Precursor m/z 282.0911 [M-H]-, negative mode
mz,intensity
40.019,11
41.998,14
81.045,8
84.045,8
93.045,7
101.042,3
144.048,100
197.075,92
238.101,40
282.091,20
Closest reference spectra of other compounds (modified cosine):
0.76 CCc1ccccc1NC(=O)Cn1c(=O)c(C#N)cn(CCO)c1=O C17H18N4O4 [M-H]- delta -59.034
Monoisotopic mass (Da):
283.0991
Formula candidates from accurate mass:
C13H10FN7 (+0.7 ppm), C11H19ClFNO4 (-1.0 ppm), C12H17N3O3S (-2.4 ppm), C12H14F5NO (-4.2 ppm); 14 CHNOPSFCl formulas within 5 ppm
Deduce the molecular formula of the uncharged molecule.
C12H17N3O3S
State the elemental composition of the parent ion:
C12H16N3O3S-
Major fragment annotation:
238.101 C11H16N3OS-, 144.048 C6H10NOS-, 101.042 C5H9S-, 93.045 C5H5N2-, 84.045 C4H6NO-, 81.045 C4H5N2-, 41.998 CNO-, 40.019 C2H2N-
Can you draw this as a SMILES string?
O=C(O)c1cc(CCNC(=O)C2CCSCC2)[nH]n1
Which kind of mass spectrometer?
Orbitrap ID-X
Collision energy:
NCE 20/30/60 merged
